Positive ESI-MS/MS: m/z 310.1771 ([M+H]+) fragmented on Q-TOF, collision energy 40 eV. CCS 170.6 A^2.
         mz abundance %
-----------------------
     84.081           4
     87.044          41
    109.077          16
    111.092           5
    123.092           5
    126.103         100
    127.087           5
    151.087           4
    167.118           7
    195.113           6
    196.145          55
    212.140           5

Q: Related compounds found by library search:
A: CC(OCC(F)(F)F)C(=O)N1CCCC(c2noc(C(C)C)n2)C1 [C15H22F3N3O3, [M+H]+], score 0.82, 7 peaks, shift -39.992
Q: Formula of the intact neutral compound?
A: C15H23N3O4
Q: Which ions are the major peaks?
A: 196.145 C10H18N3O+, 126.103 C6H12N3+, 87.044 C4H7O2+
Q: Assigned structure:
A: c1(C2CCCN(C(=O)C3COCCO3)C2)noc(C(C)C)n1
